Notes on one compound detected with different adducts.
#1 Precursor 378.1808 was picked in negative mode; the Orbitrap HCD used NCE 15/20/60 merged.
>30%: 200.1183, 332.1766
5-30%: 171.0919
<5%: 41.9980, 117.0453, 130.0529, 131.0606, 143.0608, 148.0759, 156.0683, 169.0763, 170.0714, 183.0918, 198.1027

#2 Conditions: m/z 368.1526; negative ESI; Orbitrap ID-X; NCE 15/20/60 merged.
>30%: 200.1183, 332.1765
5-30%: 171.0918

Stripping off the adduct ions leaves 333.1826 from 378.1808 as [M+HCOO]-; 333.1832 from 368.1526 as [M+Cl]-.
1. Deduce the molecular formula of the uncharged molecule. C21H23N3O
2. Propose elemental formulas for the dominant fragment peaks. from the [M+Cl]- precursor, 332.1765 C21H22N3O-, 200.1183 C12H14N3-, 171.0918 C11H11N2-
3. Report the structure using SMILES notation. Cc1ccc(C(=O)N2CCCC(c3nc4ccccc4[nH]3)C2)cc1C
4. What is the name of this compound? 2-[1-(3,4-dimethylbenzoyl)piperidin-3-yl]-1H-1,3-benzodiazole
